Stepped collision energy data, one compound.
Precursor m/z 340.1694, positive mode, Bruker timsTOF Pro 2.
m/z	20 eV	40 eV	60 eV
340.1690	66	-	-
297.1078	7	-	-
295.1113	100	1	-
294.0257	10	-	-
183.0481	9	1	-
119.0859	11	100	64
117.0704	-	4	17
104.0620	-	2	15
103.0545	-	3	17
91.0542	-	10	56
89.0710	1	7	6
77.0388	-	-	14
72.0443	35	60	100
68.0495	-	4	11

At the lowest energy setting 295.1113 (C14H19N2O3S+) is the base peak; at the highest, 72.0443 (C3H6NO+) is.
1. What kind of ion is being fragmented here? [M+H]+
2. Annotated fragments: 295.1113 C14H19N2O3S+, 119.0859 C9H11+, 117.0704 C9H9+, 104.0620 C8H8+, 103.0545 C8H7+, 77.0388 C6H5+, 72.0443 C3H6NO+, 68.0495 C4H6N+
3. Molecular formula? C16H25N3O3S
4. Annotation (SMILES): Cc1cc(C)c(S(=O)(=O)N2CCN(C(=O)N(C)C)CC2)c(C)c1
